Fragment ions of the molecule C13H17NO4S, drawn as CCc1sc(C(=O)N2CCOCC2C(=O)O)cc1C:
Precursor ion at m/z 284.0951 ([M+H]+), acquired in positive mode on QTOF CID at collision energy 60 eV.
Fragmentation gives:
ProductMz	Relative intensity %
66.0465	9
77.0385	9
79.0526	3
81.0699	8
91.0549	65
92.0627	3
97.0112	13
110.0184	100
111.0259	4
138.0120	17
153.0327	9
153.0379	38
Collision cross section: 163.5
